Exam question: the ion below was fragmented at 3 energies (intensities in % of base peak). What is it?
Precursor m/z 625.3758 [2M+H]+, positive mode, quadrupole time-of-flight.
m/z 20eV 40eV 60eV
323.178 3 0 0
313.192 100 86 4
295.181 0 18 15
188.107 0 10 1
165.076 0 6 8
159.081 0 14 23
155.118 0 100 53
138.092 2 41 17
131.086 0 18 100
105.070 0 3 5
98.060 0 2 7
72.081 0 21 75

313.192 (C19H25N2O2+) rules the low-energy spectrum, and 131.086 (C10H11+) rules the high-energy one.
1. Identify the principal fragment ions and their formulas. 313.192 C19H25N2O2+; 295.181 C19H23N2O+; 159.081 C11H11O+; 155.118 C8H15N2O+; 138.092 C8H12NO+; 131.086 C10H11+; 72.081 C4H10N+
2. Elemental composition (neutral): C19H24N2O2
3. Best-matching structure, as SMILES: Cc1ccc(C=CCC(=O)NCC2CC(=O)N(C3CC3)C2)cc1
4. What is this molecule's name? N-[(1-cyclopropyl-5-oxopyrrolidin-3-yl)methyl]-4-(4-methylphenyl)but-3-enamide
